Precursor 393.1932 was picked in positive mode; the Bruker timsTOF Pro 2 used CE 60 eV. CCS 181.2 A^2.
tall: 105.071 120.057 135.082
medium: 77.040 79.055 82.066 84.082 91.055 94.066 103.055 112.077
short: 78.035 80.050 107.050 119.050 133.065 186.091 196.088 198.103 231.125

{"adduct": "[M+H]+", "formula": "C22H24N4O3", "name": "2-(3-methoxyphenyl)-1-{4-[3-(pyridin-2-yl)-1,2,4-oxadiazol-5-yl]piperidin-1-yl}propan-1-one", "smiles": "C1CN(C(=O)C(C)c2cccc(OC)c2)CCC1c1nc(-c2ccccn2)no1"}
